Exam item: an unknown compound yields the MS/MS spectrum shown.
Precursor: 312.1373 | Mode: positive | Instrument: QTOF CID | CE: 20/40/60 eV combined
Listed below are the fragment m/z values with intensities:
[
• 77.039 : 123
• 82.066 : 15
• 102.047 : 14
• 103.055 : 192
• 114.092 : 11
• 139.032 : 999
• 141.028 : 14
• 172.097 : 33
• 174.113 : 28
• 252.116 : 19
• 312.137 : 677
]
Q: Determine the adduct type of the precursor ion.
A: [M+H]+
Q: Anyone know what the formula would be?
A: C16H22ClNO3
Q: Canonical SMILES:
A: COC(=O)C(O)C1CCN(Cc2ccc(C)c(Cl)c2)CC1
